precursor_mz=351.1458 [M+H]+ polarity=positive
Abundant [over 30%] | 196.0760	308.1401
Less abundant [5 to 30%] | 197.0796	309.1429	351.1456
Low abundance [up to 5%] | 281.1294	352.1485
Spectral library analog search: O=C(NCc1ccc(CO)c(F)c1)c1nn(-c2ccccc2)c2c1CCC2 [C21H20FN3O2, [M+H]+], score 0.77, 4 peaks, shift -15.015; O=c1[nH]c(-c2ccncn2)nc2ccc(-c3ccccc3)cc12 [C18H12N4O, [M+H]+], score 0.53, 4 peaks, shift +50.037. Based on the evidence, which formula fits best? C19H18N4O3. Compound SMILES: Cc1c(C(=O)N2CCOC(c3ncon3)C2)cccc1-c1ccccn1. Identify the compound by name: 4-[2-methyl-3-(pyridin-2-yl)benzoyl]-2-(1,2,4-oxadiazol-3-yl)morpholine. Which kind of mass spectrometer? Bruker timsTOF Pro 2. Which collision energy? 20 eV. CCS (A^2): 174.7.
